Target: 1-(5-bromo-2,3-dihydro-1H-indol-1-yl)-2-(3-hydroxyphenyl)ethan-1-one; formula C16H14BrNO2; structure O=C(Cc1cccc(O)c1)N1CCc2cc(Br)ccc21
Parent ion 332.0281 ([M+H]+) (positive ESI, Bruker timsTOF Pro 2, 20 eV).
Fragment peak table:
strong (>30%): 332.029 107.050 197.992
medium (5-30%): 119.073 253.110
weak (<5%): 225.116
Ion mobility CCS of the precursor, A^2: 171.3
